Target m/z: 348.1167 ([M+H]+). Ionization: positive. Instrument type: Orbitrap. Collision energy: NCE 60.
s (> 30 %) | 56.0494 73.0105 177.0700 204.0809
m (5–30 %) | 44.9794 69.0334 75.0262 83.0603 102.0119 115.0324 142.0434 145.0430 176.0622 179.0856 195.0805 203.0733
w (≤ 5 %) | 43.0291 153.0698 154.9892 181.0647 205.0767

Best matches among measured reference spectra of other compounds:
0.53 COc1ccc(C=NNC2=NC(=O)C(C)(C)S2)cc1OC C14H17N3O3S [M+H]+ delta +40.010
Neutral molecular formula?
C20H17N3OS
Propose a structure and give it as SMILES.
CCC1SC(NN=Cc2c3ccccc3cc3ccccc23)=NC1=O
